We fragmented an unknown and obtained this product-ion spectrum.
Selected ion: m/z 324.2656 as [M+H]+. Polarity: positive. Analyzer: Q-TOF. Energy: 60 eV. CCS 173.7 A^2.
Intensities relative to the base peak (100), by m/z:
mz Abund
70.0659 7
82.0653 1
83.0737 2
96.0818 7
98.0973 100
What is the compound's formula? C18H33N3O2. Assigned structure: CN1CCCC(N2CCN(C(=O)CC3(O)CCCCC3)CC2)C1. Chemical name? 2-(1-hydroxycyclohexyl)-1-[4-(1-methylpiperidin-3-yl)piperazin-1-yl]ethan-1-one.
